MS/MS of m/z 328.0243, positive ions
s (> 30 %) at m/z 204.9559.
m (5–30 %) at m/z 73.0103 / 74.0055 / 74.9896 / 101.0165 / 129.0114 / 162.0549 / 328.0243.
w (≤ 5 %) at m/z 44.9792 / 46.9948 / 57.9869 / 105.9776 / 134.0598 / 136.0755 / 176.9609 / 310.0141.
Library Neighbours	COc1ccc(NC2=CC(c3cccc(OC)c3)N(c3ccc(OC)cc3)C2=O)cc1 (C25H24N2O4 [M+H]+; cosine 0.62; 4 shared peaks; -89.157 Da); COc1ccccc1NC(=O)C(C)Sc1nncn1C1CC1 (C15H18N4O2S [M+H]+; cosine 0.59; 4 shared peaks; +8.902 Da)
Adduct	[M+H]+
Formula	C12H13N3O2S3
Fragments	204.9559 C5H5N2OS3+, 162.0549 C9H8NO2+, 74.9896 C2H3OS+, 74.0055 C2H4NS+, 44.9792 CHS+
Smiles	COc1ccc(NC(=O)CSc2nnc(SC)s2)cc1
Instrument	Orbitrap ID-X
Collision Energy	NCE 15/20/60 merged
